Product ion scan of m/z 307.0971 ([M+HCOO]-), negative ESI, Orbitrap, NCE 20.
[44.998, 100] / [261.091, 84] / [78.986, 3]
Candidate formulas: C10H18N2O4S (+0.6 ppm), C10H15F5O2 (-1.2 ppm), C13H15ClN4 (+1.4 ppm), C10H16ClFN4O (-2.9 ppm), C7H16F2N2O6 (+4.8 ppm); 11 CHNOPSFCl formulas within 5 ppm. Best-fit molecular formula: C10H18N2O4S. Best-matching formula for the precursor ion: C11H19N2O6S-. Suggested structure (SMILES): O=C(NC1CCCS(=O)(=O)C1)N1CCOCC1.
